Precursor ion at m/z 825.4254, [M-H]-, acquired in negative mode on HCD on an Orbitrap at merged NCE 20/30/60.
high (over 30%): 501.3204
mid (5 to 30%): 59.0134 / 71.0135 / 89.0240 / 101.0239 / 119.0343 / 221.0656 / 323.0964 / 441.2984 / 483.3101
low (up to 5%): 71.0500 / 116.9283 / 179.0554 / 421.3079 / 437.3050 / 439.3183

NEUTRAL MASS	826.4351
PRECURSOR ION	C42H65O16-
DIAGNOSTIC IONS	59.0134 = acetate or sugar cross-ring ion
FORMULA	C42H66O16
RDBE	10
GROUPS	carboxylic acid, ester, alcohol, glycoside
SMILES	CC1CCC2(C(=O)OC3OC(COC4OC(CO)C(O)C(O)C4O)C(O)C(O)C3O)CCC3(C)C(=CCC4C5(C)CCC(O)C(C)(C(=O)O)C5CCC43C)C2C1(C)O
